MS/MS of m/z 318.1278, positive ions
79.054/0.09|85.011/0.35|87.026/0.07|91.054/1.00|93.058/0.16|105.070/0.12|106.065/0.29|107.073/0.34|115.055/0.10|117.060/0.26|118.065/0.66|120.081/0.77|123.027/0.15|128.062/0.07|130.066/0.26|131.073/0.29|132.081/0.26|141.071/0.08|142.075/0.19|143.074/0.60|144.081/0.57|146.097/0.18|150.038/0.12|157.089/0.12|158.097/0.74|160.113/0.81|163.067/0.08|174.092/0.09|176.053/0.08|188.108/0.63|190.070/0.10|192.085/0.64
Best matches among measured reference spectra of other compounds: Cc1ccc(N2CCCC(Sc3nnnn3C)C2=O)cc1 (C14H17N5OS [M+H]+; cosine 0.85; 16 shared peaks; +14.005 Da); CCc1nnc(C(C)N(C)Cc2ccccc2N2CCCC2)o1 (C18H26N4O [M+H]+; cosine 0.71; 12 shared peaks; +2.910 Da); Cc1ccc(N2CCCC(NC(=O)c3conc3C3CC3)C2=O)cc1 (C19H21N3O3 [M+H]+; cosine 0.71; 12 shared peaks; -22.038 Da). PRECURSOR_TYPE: [M+H]+. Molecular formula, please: C16H19N3O2S. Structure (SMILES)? Cc1ccc(N2CCCC(SCc3noc(C)n3)C2=O)cc1. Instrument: Bruker timsTOF Pro 2. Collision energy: 60 eV. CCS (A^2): 172.7.
